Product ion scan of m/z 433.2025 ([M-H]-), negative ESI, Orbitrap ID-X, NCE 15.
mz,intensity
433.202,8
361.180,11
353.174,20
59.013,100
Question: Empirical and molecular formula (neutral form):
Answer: C24H31FO6
Question: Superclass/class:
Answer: Steroids and steroid derivatives / Pregnane steroids
Question: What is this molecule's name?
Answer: Dexamethasone acetate
Question: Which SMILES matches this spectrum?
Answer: CC(=O)OCC(=O)C1(O)C(C)CC2C3CCC4=CC(=O)C=CC4(C)C3(F)C(O)CC21C
